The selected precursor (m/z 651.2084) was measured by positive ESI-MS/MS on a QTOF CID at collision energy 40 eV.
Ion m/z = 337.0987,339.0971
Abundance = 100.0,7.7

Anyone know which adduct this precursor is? [2M+Na]+
Neutral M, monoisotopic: 314.1089
Provide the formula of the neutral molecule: C17H18N2O2S
What's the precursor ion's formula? C34H36N4NaO4S2+
